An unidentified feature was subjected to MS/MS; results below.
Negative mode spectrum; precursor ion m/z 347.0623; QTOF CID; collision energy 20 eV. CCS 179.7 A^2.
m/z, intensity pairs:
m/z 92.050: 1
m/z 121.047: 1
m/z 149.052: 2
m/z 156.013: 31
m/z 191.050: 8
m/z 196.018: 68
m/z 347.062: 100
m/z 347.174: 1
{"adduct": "[M-H]-", "precursor_ion": "C15H12FN4O3S-", "fragments": "156.013 C6H6NO2S-", "formula": "C15H13FN4O3S", "rdbe": "11", "groups": "sulfonamide, benzene ring, pyridine, aryl fluoride", "smiles": "Cc1ccc(S(=O)(=O)Nc2nnc(-c3cc(F)ccc3C)o2)cn1"}
